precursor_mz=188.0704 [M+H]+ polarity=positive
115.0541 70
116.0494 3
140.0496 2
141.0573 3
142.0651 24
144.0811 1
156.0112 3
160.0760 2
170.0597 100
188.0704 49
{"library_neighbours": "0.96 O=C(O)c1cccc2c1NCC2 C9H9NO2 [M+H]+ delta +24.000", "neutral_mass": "187.0633", "formula": "C11H9NO2", "fragments": "170.0597 C11H8NO+, 142.0651 C10H8N+", "neutral_losses": "H2O (water) to 170.0597; CH2O2 (formic acid (or H2O + CO)) to 142.0651", "smiles": "Cc1ccc2cccc(C(=O)O)c2n1", "instrument": "Orbitrap ID-X", "collision_energy": "NCE 20/30/45/60 merged"}
